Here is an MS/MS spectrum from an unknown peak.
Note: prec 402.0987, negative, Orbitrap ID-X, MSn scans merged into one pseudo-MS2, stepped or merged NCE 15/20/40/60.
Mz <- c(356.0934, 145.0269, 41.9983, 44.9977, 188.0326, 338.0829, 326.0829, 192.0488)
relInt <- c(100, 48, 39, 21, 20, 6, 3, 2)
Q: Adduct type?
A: [M+HCOO]-
Q: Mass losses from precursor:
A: CH2O2 (formic acid from the adduct) to 356.0934
Q: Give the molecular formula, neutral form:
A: C17H18F3NO2S
Q: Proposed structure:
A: O=C(NCCC(CCO)c1ccsc1)c1cccc(C(F)(F)F)c1
